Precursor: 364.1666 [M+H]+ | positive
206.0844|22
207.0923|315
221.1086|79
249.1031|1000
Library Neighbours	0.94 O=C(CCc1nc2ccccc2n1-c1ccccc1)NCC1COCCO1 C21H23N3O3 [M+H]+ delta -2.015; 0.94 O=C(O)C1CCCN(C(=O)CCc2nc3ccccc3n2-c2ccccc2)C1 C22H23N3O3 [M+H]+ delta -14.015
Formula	C21H21N3O3
Name	1-[3-(1-phenyl-1H-1,3-benzodiazol-2-yl)propanoyl]pyrrolidine-3-carboxylic acid
Smiles	O=C(O)C1CCN(C(=O)CCc2nc3ccccc3n2-c2ccccc2)C1
Instrument	Bruker timsTOF Pro 2
Collision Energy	40 eV
Ccs	190.6
